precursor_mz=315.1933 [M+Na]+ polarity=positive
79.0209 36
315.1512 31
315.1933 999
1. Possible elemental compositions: C18H28O3 (+0.8 ppm), C16H30F2S (+1.5 ppm), C15H29FO4 (-3.1 ppm), C13H29ClN4O (+3.7 ppm); 6 CHNOPSFCl formulas within 5 ppm
2. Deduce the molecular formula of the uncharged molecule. C18H28O3
3. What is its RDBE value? 5
4. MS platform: Orbitrap ID-X
5. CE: NCE 20/30 merged
